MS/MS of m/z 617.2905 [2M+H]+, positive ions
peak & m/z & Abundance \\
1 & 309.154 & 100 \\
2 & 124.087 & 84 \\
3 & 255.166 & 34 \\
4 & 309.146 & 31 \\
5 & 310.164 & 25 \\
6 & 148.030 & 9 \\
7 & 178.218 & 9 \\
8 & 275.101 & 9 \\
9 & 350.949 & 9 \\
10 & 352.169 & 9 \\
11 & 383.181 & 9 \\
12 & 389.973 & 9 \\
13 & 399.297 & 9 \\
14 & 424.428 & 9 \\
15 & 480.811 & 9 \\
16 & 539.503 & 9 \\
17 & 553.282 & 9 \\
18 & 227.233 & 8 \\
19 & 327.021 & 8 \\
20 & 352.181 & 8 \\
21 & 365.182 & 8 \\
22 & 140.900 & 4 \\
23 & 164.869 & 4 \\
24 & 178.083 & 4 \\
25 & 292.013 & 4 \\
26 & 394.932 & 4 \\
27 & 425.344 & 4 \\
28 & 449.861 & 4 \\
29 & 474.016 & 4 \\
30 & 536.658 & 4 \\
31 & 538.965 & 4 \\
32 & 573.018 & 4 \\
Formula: C13H20N6OS
Fragments: 124.087 C6H10N3+
Smiles: C1CCc2nnc(C(C)Nc3nc(C(C)OC)ns3)n2C1
Instrument: Bruker timsTOF Pro 2
Collision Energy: 40 eV
Ccs: 221.6
